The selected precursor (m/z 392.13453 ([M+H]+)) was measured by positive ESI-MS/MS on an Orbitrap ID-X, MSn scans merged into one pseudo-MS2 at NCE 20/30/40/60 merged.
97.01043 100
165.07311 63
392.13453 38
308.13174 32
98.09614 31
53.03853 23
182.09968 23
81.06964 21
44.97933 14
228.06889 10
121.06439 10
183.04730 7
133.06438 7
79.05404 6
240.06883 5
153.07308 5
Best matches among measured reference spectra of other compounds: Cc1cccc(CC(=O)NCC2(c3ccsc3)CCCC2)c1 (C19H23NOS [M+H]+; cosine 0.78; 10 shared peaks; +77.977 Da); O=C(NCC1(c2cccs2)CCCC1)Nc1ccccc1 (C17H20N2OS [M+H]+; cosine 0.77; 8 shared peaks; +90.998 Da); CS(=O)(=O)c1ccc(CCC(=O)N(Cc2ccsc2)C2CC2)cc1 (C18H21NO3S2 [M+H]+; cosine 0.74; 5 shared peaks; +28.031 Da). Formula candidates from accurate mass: C20H25NO3S2 (-0.8 ppm), C15H17F4N5O3 (+1.3 ppm), C20H20ClF2N3O (+2.4 ppm), C13H31ClN3O2PS2 (-2.9 ppm), C10H18ClF4N9O (+3.5 ppm); 64 CHNOPSFCl formulas within 5 ppm. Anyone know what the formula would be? C20H25NO3S2. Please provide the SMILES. CS(=O)(=O)c1ccc(CCC(=O)NCC2(c3cccs3)CCCC2)cc1.
